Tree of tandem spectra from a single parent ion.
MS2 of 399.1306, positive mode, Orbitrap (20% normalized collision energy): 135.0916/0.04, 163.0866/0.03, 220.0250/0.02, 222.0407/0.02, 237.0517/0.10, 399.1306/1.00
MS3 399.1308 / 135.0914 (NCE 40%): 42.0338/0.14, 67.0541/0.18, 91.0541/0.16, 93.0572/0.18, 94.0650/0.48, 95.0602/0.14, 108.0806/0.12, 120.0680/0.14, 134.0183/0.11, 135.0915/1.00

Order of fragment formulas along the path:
C20H23N4OS2+, minus C12H12N2OS2 gives C8H11N2+
Q: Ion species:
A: [M+H]+
Q: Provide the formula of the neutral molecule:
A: C20H22N4OS2
Q: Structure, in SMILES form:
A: Cc1nc(-c2cc3c(s2)CCN(C(=O)C2CCc4cnn(C)c4C2)C3)cs1
